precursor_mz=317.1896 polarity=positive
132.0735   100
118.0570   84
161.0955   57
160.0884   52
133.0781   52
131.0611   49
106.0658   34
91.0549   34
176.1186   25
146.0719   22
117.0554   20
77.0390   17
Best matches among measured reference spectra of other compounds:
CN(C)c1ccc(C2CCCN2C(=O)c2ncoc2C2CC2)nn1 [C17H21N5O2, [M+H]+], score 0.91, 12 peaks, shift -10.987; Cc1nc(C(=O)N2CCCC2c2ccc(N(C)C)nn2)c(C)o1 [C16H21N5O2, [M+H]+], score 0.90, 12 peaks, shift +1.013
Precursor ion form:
[M+H]+
Give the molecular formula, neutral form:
C16H21FN6
Assign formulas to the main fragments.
176.1186 C10H14N3+, 160.0884 C9H10N3+, 146.0719 C8H8N3+, 133.0781 C8H9N2+, 131.0611 C8H7N2+
Annotated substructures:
pyrrolidine, pyrimidine, aryl fluoride
Translate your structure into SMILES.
Cc1nc(C)c(F)c(N2CCCC2c2ccc(N(C)C)nn2)n1
Instrument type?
Bruker timsTOF Pro 2
Collision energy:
60 eV
